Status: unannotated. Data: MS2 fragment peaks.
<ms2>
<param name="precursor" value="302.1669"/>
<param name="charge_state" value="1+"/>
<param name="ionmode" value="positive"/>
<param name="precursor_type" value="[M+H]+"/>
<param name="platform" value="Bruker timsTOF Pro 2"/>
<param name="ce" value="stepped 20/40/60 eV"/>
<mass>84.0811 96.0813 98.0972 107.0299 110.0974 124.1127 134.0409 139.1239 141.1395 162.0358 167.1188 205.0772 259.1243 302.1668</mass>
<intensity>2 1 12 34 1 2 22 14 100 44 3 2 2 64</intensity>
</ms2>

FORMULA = C17H20FN3O
SMILES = O=C(c1cc2c(F)cccc2[nH]1)N1CCN2CCCCC2C1
